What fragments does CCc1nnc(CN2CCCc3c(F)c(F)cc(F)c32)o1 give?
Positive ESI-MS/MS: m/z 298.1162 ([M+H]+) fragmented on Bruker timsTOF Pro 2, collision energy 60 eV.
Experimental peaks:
30-100%: m/z 145.0261,171.0293,184.0370
5-30%: m/z 125.0198,133.0455,144.0191,152.0307,158.0210,160.0371,164.0311,166.0465,172.0368,180.0622,200.0681
0-5%: m/z 119.0303,153.0384,179.0525
Collision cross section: 163.9
